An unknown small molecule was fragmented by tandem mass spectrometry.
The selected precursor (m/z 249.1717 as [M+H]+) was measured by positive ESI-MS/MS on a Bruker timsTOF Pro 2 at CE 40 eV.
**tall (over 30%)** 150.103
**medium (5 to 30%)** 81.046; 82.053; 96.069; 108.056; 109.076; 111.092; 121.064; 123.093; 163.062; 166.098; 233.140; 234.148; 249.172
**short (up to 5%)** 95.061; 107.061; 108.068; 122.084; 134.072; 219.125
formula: C13H20N4O
smiles: CCCc1nccn1Cc1noc(C(C)(C)C)n1
